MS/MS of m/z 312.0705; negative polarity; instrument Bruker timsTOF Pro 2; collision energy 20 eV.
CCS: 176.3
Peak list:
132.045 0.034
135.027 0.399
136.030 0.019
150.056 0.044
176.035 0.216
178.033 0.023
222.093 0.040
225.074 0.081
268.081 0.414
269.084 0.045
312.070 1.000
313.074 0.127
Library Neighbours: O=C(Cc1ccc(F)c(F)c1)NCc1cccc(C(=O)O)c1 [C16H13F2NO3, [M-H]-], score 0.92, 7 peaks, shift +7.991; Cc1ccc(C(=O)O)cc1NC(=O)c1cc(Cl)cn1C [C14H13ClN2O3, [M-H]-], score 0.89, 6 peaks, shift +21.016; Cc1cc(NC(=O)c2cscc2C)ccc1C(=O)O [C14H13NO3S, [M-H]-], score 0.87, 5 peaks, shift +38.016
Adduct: [M-H]-
Formula: C17H15NO3S
Rdbe: 11
Smiles: O=C(O)c1cccc(CNC(=O)C2CSc3ccccc32)c1
